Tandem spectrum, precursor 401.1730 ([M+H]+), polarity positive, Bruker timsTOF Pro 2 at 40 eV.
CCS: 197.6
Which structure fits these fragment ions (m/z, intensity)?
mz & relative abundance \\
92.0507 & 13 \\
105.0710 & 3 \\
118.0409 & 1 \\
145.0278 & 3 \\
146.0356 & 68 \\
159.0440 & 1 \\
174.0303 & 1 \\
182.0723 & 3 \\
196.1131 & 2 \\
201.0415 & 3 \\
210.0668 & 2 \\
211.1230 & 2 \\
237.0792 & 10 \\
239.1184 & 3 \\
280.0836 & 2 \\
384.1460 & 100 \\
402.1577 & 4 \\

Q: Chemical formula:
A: C22H20N6O2
Q: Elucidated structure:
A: NC(=O)c1cnn2c(C(=O)N(CCc3ccccc3)Cc3cccnc3)ccnc12
